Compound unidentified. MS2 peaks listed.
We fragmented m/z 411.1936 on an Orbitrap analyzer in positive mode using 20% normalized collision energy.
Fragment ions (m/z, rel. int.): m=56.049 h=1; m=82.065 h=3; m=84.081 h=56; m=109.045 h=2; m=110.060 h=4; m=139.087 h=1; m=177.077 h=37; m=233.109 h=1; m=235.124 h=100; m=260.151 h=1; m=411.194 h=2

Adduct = [M+H]+
Formula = C21H23FN6O2
Smiles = O=C(NCc1ccc(F)cc1)N1CCC(Oc2ncc(-c3cnn(C)c3)cn2)CC1
